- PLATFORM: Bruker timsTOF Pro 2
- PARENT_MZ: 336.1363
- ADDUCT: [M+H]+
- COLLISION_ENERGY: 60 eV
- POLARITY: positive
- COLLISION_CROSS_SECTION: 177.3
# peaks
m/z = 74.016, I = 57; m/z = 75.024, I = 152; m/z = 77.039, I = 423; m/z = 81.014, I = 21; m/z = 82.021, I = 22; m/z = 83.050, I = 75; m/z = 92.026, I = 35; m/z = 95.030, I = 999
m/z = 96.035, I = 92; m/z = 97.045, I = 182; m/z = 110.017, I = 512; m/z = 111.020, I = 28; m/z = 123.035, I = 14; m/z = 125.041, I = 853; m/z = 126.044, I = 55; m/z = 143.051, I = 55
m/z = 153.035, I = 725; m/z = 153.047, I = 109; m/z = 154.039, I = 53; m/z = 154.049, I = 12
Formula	C16H18FN3O4
Smiles	C1(CNC(=O)c2ccc(F)c(OC)c2)CCOC1c1nc(C)no1
